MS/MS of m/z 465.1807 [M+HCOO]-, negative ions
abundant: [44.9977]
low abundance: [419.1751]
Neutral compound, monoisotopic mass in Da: 420.1831
Formula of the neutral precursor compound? C20H28N4O4S
Exam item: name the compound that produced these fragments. N-[(2-METHOXYPHENYL)METHYL]-1-{[1-(PROPAN-2-YL)-1H-IMIDAZOL-4-YL]SULFONYL}PIPERIDINE-4-CARBOXAMIDE
Any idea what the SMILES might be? C1CC(C(=O)NCc2ccccc2OC)CCN1S(=O)(=O)c1cn(C(C)C)cn1
Which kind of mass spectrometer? Orbitrap ID-X
Energy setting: 15% (normalized)
